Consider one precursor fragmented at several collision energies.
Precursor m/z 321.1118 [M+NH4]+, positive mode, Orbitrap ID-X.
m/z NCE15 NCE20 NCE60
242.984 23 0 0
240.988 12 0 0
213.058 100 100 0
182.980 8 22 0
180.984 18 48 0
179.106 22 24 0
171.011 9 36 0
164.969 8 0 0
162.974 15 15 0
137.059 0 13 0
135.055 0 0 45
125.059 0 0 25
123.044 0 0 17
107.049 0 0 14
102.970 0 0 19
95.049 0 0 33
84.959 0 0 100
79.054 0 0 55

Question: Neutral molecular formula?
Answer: C12H17NO6S
Question: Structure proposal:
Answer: Cc1cc(S(=O)(=O)NOCC(=O)O)ccc1OC(C)C
